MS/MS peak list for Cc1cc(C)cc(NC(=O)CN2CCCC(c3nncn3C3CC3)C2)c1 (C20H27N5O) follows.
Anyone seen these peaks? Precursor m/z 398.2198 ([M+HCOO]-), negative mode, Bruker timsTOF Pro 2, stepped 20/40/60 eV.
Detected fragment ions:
"120.082","129"
"122.072","65"
"160.076","23"
"177.103","287"
"312.182","66"
"352.214","999"
